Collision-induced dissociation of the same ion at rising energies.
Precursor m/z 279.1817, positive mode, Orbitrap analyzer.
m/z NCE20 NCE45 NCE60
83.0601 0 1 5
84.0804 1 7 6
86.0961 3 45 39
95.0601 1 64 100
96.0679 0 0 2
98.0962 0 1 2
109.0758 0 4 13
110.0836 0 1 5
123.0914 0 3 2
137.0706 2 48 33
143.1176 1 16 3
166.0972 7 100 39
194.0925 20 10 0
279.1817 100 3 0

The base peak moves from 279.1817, C14H23N4O2+, at the lowest energy to 95.0601, C5H7N2+, at the highest.
{"adduct": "[M+H]+", "fragments": "194.0925 C9H12N3O2+, 166.0972 C8H12N3O+, 143.1176 C7H15N2O+, 137.0706 C7H9N2O+, 109.0758 C6H9N2+, 95.0601 C5H7N2+, 86.0961 C5H12N+", "formula": "C14H22N4O2", "smiles": "Cn1cncc1CCC(=O)NCC(=O)N1CCCCC1"}
